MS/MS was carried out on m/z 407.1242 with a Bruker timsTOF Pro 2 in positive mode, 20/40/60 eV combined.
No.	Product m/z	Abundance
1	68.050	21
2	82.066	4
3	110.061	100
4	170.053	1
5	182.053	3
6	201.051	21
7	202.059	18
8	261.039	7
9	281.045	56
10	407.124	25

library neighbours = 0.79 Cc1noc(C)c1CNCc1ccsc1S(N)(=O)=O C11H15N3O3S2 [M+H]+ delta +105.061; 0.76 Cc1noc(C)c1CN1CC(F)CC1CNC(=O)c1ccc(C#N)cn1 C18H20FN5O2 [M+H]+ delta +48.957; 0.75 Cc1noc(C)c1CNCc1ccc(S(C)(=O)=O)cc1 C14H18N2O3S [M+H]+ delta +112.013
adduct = [M+H]+
neutral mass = 406.1163
formula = C20H20F2N2O3S
fragments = 281.045 C14H11F2O2S+; 261.039 C14H10FO2S+; 202.059 C13H8F2+; 201.051 C13H7F2+; 68.050 C4H6N+
smiles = Cc1noc(C)c1CNC(c1cccc(S(C)(=O)=O)c1)c1cc(F)ccc1F
